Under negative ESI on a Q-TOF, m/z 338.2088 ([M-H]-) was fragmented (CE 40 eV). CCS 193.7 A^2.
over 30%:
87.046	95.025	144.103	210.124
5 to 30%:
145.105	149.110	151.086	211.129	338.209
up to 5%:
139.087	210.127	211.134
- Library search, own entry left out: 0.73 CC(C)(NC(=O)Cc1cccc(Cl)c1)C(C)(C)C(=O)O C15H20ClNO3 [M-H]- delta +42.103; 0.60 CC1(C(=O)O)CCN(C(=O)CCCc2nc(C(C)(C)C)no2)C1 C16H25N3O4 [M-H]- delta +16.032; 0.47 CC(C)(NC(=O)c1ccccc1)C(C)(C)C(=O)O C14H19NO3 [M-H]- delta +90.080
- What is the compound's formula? C17H29N3O4
- Proposed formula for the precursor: C17H28N3O4-
- Annotate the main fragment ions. 210.124 C10H16N3O2-; 151.086 C8H11N2O-; 149.110 C9H13N2-; 144.103 C7H14NO2-; 95.025 C4H3N2O-; 87.046 C4H7O2-
- Assigned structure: CC(C)(C)c1noc(CCCC(=O)NC(C)(C)C(C)(C)C(=O)O)n1
